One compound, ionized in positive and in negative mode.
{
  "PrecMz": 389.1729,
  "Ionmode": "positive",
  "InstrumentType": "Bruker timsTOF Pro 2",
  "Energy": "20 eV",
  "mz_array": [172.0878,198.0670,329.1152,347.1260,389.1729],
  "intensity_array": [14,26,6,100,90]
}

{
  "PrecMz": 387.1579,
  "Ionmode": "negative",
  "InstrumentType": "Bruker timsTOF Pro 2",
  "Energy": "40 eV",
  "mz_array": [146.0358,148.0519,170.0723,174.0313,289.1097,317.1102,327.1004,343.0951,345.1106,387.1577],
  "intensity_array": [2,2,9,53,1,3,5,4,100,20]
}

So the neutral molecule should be 388.1656 from 389.1729 as [M+H]+; 388.1652 from 387.1579 as [M-H]-.
Formula: C21H20N6O2
Fragments: from the [M-H]- precursor, 345.1106 C18H13N6O2-; 343.0951 C18H11N6O2-; 327.1004 C18H11N6O-; 174.0313 C8H4N3O2-; 170.0723 C10H8N3-
Smiles: c1(C(=O)Nc2cc(-c3ccco3)nn2C(C)C)ccc(Nc2ncccn2)cc1
